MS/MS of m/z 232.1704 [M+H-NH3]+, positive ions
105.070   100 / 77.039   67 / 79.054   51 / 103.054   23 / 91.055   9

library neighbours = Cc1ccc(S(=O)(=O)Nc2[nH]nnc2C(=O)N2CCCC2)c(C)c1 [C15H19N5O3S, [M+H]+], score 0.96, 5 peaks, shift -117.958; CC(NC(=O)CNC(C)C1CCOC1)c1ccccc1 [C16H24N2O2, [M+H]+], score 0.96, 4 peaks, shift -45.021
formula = C15H24N2O
fragments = 105.070 C8H9+; 103.054 C8H7+; 91.055 C7H7+; 79.054 C6H7+; 77.039 C6H5+
rdbe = 5
smiles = Cc1ccc(CC(C)N(C)C(=O)CCCN)cc1
name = 4-amino-N-methyl-N-[1-(4-methylphenyl)propan-2-yl]butanamide
instrument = Bruker timsTOF Pro 2
collision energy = 60 eV
ccs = 150.9
